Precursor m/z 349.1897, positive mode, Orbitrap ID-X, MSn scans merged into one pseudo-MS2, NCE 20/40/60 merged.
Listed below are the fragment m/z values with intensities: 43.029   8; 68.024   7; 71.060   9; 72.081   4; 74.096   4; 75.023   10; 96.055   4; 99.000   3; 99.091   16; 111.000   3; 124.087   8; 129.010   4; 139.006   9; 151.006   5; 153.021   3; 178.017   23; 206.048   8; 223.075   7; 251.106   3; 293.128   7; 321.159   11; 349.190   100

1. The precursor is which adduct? [M+H]+
2. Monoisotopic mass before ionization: 348.1829
3. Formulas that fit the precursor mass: C17H24F4N2O (-0.2 ppm), C17H25ClN6 (-1.4 ppm), C19H28ClF3 (-2.1 ppm), C22H24N2O2 (-3.9 ppm), C14H26ClFN6O (-4.7 ppm); 19 CHNOPSFCl formulas within 5 ppm
4. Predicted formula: C17H25ClN6
5. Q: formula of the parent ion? C17H26ClN6+
6. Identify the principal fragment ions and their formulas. 321.159 C15H22ClN6+; 293.128 C13H18ClN6+; 75.023 C6H3+; 74.096 C4H12N+; 72.081 C4H10N+
7. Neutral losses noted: C2H4 (ethylene) to 321.159
8. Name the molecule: N6-(4-chlorophenyl)-N2,N2,N4,N4-tetraethyl-1,3,5-triazine-2,4,6-triamine
9. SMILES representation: CCN(CC)c1nc(Nc2ccc(Cl)cc2)nc(N(CC)CC)n1
